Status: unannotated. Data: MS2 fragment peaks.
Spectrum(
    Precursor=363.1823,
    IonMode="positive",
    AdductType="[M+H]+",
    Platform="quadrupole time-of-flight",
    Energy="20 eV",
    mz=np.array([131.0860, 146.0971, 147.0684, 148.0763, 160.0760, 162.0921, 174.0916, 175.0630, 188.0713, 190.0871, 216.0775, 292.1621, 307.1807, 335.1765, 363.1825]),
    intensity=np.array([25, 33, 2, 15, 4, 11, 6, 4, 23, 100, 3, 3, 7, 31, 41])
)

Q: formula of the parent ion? C21H23N4O2+. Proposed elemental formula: C21H22N4O2. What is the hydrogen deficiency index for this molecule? 13. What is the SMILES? COc1ccc(-n2nnc(C(=O)N3Cc4ccccc4CC3C)c2C)cc1.
